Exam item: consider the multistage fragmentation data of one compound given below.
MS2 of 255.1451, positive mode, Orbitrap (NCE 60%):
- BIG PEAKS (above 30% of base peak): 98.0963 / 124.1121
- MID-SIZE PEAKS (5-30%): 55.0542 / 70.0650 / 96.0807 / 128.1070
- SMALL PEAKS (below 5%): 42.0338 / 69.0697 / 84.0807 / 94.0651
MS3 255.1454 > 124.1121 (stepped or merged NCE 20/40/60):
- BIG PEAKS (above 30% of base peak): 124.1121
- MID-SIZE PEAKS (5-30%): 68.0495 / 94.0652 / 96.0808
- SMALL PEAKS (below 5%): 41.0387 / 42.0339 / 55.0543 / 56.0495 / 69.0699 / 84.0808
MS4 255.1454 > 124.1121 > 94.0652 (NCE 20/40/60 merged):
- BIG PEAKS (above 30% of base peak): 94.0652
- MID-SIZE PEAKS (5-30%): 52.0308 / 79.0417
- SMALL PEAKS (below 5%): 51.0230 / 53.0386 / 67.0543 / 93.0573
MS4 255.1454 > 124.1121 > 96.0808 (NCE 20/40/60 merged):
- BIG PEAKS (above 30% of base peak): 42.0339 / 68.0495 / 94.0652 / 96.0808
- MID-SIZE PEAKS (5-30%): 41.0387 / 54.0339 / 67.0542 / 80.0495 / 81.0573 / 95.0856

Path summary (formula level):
C11H19N4O3+ -(C3H5N3O3)-> C8H14N+ -(C2H6)-> C6H8N+
C11H19N4O3+ -(C3H5N3O3)-> C8H14N+ -(C2H4)-> C6H10N+
Note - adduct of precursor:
[M+H]+
Assigned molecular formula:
C11H18N4O3
Any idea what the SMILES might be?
O=[N+]([O-])c1nccn1CC(O)CN1CCCCC1
Can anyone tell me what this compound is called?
Pimonidazole
